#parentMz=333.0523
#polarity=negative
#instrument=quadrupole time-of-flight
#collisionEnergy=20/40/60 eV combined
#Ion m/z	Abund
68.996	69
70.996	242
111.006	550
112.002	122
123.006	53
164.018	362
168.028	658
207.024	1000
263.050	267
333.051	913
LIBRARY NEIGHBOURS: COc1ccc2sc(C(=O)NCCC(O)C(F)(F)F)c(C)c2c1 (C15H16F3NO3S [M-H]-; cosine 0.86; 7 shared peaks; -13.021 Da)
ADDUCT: [M-H]-
CANDIDATE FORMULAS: C18H16ClFOS (+0.4 ppm), C13H13F3N2O3S (-1.0 ppm), C10H15ClN6O3S (-5.7 ppm), C22H10N2S (+9.3 ppm); 109 CHNOPSFCl formulas within 10 ppm
FORMULA: C13H13F3N2O3S
FRAGMENTS: 207.024 C9H7N2O2S-; 168.028 C5H5F3NO2-; 111.006 C3H2F3O-
RDBE: 7
GROUPS: amide; alcohol; furan; thiazole; trifluoromethyl
SMILES: Cc1sc(-c2ccco2)nc1C(=O)NCCC(O)C(F)(F)F
